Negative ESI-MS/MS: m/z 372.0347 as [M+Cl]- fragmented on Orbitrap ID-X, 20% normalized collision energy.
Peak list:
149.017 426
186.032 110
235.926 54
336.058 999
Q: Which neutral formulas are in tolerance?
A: C8H15F4N5OS2 (-0.3 ppm), C15H16ClN3O2S (+0.4 ppm), C13H21ClNO3PS (-4.5 ppm); 49 CHNOPSFCl formulas within 5 ppm
Q: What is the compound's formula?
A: C15H16ClN3O2S
Q: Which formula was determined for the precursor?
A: C15H16Cl2N3O2S-
Q: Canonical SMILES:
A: COc1cc(NC(=S)NCc2cccnc2)c(OC)cc1Cl
